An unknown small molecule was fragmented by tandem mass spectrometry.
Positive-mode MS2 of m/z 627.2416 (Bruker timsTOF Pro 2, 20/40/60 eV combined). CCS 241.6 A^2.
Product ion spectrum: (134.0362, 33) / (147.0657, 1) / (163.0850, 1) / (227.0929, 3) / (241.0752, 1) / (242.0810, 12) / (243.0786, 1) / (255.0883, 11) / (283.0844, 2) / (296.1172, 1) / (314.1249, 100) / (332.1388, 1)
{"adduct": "[2M+H]+", "formula": "C15H15N5O3", "smiles": "CNC(=O)COc1ccc(NC(=O)c2ccn(CC#N)n2)cc1", "name": "1-(cyanomethyl)-N-{4-[(methylcarbamoyl)methoxy]phenyl}-1H-pyrazole-3-carboxamide"}
